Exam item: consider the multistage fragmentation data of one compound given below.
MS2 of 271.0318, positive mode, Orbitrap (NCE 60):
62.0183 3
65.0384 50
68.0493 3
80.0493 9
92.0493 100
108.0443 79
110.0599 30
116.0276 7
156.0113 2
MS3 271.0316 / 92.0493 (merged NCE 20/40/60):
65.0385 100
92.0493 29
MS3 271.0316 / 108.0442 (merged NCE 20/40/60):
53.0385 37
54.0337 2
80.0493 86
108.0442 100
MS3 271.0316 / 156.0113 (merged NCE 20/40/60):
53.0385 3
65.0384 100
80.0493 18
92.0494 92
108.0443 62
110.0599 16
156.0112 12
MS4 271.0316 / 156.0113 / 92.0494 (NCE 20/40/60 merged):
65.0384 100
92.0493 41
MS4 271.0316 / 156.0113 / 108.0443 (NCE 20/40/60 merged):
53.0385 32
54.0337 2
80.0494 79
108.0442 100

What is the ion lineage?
C9H11N4O2S2+, minus C3H5N3O2S2 gives C6H6N+
C9H11N4O2S2+, minus C3H5N3S gives C6H6NO2S+, minus O2S gives C6H6N+
C9H11N4O2S2+, minus C3H5N3S gives C6H6NO2S+, minus OS gives C6H6NO+
Precursor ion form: [M+H]+. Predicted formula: C9H10N4O2S2. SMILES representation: Cc1nnc(NS(=O)(=O)c2ccc(N)cc2)s1. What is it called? sulfamethizole.
